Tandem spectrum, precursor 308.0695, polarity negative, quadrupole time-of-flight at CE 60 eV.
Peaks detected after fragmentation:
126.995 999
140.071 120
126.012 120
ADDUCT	[M-H]-
NEUTRAL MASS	309.0768
FORMULA	C15H16ClNO4
SMILES	O=C(COc1ccc(Cl)cc1)NC1CC(C(=O)O)C2CC12
NAME	rac-(1R,2R,4S,5S)-4-[2-(4-chlorophenoxy)acetamido]bicyclo[3.1.0]hexane-2-carboxylic acid
